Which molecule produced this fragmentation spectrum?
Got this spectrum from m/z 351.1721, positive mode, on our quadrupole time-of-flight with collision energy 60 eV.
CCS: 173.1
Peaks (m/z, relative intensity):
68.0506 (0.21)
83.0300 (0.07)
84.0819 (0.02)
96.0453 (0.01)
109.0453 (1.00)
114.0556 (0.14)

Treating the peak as [M+H]+ leaves a neutral of 351.1721 - 1.0073 = 350.1648 Da.
Mass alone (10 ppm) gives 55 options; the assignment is C18H23FN2O4, error +1.8 ppm, RDBE 8.
Assigned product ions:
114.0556 C5H8NO2+, loss of C13H16FNO2
109.0453 C7H6F+, loss of C11H18N2O4; fluorobenzyl
68.0506 C4H6N+, loss of C14H18FNO4
Bond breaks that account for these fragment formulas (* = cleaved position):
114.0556 *C1CCC(C(=O)O)N1
109.0453 *Cc1ccc(F)cc1
68.0506 *C1CCC(*)N1
Conclusion: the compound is O=C(O)C1CCC(C(=O)N2CCC(OCc3ccc(F)cc3)CC2)N1, formula C18H23FN2O4.
Alternative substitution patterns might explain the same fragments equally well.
